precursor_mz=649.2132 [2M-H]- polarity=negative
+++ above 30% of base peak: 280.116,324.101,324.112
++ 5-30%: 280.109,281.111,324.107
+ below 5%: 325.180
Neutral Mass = 325.1096
Formula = C14H19N3O4S
Instrument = Bruker timsTOF Pro 2
Collision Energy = 40 eV
Ccs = 260.3
